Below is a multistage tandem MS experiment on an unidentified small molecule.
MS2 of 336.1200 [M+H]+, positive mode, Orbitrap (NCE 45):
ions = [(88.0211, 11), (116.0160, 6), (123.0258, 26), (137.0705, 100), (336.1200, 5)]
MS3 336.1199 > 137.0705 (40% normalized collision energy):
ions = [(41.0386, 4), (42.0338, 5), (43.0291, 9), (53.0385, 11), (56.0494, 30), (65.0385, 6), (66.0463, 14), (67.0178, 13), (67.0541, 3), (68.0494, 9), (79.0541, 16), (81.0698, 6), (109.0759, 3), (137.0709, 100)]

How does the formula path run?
C16H22N3OS2+ -(C9H13NS2)-> C7H9N2O+
Q: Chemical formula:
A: C16H21N3OS2
Q: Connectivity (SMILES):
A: Cc1nn(C)c(C)c1C(=O)N1CCSC(c2cccs2)CC1
